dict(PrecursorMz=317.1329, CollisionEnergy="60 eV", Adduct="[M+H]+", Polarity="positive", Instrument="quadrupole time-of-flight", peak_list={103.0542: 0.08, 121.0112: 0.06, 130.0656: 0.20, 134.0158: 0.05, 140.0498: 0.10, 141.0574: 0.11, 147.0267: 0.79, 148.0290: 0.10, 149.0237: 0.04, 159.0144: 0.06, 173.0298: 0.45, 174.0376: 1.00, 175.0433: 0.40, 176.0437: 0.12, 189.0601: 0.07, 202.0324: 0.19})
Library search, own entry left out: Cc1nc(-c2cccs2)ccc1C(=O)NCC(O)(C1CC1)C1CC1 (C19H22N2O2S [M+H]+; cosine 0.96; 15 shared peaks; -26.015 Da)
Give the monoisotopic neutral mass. 316.1245
Composition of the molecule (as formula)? C17H20N2O2S
Note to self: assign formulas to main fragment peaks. 202.0324 C11H8NOS+, 174.0376 C10H8NS+, 173.0298 C10H7NS+
Substructures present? amide; pyridine; morpholine; thiophene
Structure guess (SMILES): Cc1nc(-c2ccsc2)ccc1C(=O)N1CCOCC1(C)C
Identify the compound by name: 3,3-dimethyl-4-[2-methyl-6-(thiophen-3-yl)pyridine-3-carbonyl]morpholine
